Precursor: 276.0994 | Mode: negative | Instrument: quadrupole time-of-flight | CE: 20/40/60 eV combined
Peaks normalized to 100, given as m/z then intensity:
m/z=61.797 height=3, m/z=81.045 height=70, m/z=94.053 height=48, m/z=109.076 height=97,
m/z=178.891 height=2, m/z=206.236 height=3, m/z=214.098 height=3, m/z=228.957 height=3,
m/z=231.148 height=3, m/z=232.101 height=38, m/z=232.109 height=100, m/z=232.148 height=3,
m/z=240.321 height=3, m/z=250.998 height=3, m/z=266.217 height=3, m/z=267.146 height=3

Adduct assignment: [M-H]-. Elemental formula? C13H15N3O4. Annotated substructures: carboxylic acid; amide; furan; pyrazole. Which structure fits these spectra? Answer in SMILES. CC(C)c1cc(C(=O)NCc2ccc(C(=O)O)o2)n[nH]1.
